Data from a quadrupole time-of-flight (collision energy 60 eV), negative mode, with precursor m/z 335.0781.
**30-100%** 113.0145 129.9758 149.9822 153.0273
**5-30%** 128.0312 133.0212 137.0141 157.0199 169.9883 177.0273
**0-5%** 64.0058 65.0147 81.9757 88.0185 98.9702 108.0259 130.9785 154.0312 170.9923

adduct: [M-H]-
neutral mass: 336.0856
formula: C15H14F2N4OS
precursor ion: C15H13F2N4OS-
fragments: 128.0312 C6H4F2N-; 108.0259 C6H3FN-
rdbe: 10
smiles: CC(C)(C#N)CNC(=O)c1csc(Nc2cc(F)cc(F)c2)n1
